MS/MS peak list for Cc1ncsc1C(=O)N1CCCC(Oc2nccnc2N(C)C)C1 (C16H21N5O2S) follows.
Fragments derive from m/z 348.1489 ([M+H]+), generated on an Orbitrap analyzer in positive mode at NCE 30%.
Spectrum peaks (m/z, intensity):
strong (>30%): 84.081 126.001 209.074 270.122
medium (5-30%): 56.049 140.082 250.115
weak (<5%): 222.084
